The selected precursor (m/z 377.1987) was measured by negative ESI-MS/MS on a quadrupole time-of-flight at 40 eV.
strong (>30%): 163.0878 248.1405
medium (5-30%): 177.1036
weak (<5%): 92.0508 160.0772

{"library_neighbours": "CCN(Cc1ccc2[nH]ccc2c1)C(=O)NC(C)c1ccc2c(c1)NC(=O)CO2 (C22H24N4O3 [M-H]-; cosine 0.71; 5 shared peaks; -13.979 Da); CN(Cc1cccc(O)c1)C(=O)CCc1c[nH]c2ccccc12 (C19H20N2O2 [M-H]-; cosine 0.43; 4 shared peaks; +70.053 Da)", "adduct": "[M-H]-", "neutral_mass": "378.2056", "formula": "C22H26N4O2", "fragments": "248.1405 C13H18N3O2-; 177.1036 C10H13N2O-; 163.0878 C9H11N2O-", "groups": "amide; tertiary amine; benzene ring; indole", "smiles": "CCNC(=O)c1cccc(NC(=O)CN(CC)Cc2ccc3[nH]ccc3c2)c1"}
